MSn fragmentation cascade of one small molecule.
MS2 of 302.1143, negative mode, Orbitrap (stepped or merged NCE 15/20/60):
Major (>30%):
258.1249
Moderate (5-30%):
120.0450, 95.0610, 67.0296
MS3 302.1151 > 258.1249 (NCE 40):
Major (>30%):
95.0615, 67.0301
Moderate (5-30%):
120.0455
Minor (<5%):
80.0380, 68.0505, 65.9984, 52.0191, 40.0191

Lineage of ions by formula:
C15H16N3O4- -(CO2)-> C14H16N3O2-
1. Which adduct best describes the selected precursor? [M-H]-
2. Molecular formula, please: C15H17N3O4
3. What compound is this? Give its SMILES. CCn1cc(C(=O)NC(C(=O)O)c2ccc(OC)cc2)cn1
